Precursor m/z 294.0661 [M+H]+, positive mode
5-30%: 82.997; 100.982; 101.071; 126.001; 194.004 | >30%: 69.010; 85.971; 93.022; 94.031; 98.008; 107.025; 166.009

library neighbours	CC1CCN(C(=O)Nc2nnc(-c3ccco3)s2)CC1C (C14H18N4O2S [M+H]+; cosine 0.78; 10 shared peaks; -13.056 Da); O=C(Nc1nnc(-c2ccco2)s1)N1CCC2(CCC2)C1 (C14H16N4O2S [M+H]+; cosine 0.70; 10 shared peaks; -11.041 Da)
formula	C11H11N5O3S
rdbe	9
smiles	NC(=O)C1(NC(=O)Nc2nnc(-c3ccco3)s2)CC1
name	1-({[5-(furan-2-yl)-1,3,4-thiadiazol-2-yl]carbamoyl}amino)cyclopropane-1-carboxamide
instrument	Bruker timsTOF Pro 2
collision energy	60 eV
